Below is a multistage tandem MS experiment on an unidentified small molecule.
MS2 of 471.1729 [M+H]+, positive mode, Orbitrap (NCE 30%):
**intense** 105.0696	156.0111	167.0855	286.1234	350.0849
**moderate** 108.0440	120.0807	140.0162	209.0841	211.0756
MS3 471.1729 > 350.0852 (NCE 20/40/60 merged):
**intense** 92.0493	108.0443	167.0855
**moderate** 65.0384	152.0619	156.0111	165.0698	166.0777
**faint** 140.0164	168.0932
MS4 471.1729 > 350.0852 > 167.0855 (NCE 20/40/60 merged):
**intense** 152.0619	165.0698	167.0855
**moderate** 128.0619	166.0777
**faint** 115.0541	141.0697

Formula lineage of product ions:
C28H27N2O3S+ -(C8H11N)-> C20H16NO3S+ -(C7H5NO3S)-> C13H11+
Elemental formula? C28H26N2O3S
Structure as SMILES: O=C(Nc1ccc(S(=O)(=O)NCCc2ccccc2)cc1)C(c1ccccc1)c1ccccc1
